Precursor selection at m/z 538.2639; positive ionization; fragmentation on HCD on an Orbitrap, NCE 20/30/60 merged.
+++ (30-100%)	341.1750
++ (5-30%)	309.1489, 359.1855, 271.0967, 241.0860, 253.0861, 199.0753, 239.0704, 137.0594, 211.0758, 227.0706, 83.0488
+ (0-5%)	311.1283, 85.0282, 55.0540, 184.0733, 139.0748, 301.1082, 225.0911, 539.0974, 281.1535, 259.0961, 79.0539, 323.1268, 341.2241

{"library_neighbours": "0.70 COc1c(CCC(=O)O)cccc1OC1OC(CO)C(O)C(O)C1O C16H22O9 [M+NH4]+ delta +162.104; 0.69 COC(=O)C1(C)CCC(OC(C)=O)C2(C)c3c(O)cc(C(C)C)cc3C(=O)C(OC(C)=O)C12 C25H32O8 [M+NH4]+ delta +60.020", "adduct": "[M+NH4]+", "formula": "C27H36O10", "class": "Phenylpropanoids and polyketides > Diarylheptanoids > Cyclic diarylheptanoids", "smiles": "COc1c2cc(c(OC3OC(CO)C(O)C(O)C3O)c1OC)CCCCC(O)CCc1ccc(O)c-2c1", "name": "Myricanol-15-glucoside", "reported_from": "Morella rubra, Morella nana, Morella arborea"}
